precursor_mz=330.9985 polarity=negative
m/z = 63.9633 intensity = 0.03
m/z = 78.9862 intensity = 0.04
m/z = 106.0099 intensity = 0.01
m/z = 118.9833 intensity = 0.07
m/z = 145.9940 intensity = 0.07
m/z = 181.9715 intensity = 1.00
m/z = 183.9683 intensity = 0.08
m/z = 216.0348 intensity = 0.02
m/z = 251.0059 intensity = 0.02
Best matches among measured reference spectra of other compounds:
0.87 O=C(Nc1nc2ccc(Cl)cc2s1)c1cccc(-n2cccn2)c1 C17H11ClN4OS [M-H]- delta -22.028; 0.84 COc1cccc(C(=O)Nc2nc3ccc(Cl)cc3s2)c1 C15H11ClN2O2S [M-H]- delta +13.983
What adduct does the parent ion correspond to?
[M-H]-
Molecule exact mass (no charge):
332.0056
What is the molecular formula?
C12H13ClN2O3S2
Note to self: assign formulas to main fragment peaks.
78.9862 CH3O2S-; 63.9633 O2S-
Best-matching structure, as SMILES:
C(=O)(Nc1nc2ccc(Cl)cc2s1)C(C)(C)S(C)(=O)=O
Instrument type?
Bruker timsTOF Pro 2
Which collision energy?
60 eV
CCS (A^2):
173.7
